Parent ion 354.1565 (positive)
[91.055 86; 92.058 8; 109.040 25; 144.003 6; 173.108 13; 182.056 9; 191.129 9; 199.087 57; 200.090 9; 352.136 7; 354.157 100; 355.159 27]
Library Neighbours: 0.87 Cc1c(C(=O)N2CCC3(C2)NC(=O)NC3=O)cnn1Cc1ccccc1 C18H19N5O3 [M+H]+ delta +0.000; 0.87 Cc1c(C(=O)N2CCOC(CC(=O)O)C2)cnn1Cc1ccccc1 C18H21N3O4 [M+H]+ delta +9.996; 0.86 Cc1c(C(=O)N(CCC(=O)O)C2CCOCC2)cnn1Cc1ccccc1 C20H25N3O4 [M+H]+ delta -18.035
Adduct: [M+H]+
Neutral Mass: 353.1488
Candidate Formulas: C17H27Cl2F2N (+1.0 ppm), C18H19N5O3 (+1.2 ppm), C17H24ClN3O3 (-4.0 ppm), C12H23F4NO6 (+8.7 ppm); 53 CHNOPSFCl formulas within 10 ppm
Formula: C18H19N5O3
Fragments: 199.087 C12H11N2O+; 109.040 C5H5N2O+; 91.055 C7H7+
Rdbe: 12
Smiles: Cc1c(C(=O)N2CCOCC2c2ncon2)cnn1Cc1ccccc1
Name: 4-(1-benzyl-5-methyl-1H-pyrazole-4-carbonyl)-3-(1,2,4-oxadiazol-3-yl)morpholine
Instrument: Bruker timsTOF Pro 2
Collision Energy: 20 eV
Ccs: 186.3
